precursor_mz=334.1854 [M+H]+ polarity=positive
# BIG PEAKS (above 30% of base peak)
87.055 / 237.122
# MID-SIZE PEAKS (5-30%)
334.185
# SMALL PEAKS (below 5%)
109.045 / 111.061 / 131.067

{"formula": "C14H22F3N5O", "fragments": "237.122 C10H16F3N2O+; 87.055 C3H7N2O+", "groups": "urea; trifluoromethyl", "smiles": "CCc1nncn1CCNC(=O)NC1CCCC(C(F)(F)F)C1", "instrument": "Bruker timsTOF Pro 2", "collision_energy": "20/40/60 eV combined", "ccs": "173.9"}
